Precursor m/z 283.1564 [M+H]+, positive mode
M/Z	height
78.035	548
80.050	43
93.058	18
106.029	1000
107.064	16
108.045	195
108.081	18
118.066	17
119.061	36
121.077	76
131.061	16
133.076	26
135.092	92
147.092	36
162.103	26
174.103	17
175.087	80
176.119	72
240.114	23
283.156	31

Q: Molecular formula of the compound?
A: C16H18N4O
Q: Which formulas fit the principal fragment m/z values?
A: 176.119 C10H14N3+; 175.087 C10H11N2O+; 135.092 C8H11N2+; 121.077 C7H9N2+; 108.045 C6H6NO+; 106.029 C6H4NO+; 80.050 C5H6N+; 78.035 C5H4N+
Q: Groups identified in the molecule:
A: amide; pyridine; piperazine
Q: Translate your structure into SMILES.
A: Cc1ccncc1N1CCN(C(=O)c2cccnc2)CC1
Q: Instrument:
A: Bruker timsTOF Pro 2
Q: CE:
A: 40 eV
